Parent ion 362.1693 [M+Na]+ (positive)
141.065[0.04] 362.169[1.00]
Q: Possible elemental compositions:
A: C16H31ClFNOS (+0.6 ppm), C17H21N7O (-2.0 ppm), C14H30FN3OS2 (-4.0 ppm); 17 CHNOPSFCl formulas within 5 ppm
Q: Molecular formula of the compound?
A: C17H21N7O
Q: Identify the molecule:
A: (1-ethyl-1H-pyrazol-3-yl)(4-[1,2,4]triazolo[4,3-a]pyridin-3-yl-1,4-diazepan-1-yl)methanone
Q: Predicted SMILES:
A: c1ccc2nnc(N3CCCN(C(=O)c4ccn(CC)n4)CC3)n2c1
Q: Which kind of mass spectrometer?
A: Orbitrap ID-X
Q: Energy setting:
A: NCE 20/45/60 merged
